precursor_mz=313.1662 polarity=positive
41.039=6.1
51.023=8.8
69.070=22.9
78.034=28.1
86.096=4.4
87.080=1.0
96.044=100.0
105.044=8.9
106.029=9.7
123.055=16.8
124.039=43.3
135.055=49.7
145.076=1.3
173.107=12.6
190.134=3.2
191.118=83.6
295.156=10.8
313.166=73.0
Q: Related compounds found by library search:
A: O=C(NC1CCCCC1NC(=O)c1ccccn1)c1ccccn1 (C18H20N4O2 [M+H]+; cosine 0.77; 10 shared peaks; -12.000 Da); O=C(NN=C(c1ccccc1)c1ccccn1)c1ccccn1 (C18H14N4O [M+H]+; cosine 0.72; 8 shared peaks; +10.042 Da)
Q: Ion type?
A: [M+H]+
Q: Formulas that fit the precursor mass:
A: C17H20N4O2 (+1.0 ppm), C14H29FO2S2 (-1.2 ppm), C10H20N10S (-1.2 ppm), C11H26Cl2N6 (-2.2 ppm); 15 CHNOPSFCl formulas within 5 ppm
Q: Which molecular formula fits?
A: C17H20N4O2
Q: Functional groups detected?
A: amide, pyridine
Q: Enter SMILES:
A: O=C(NCCCCCNC(=O)c1ccccn1)c1ccccn1
Q: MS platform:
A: Orbitrap ID-X, MSn scans merged into one pseudo-MS2
Q: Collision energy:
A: merged NCE 20/30/40/60
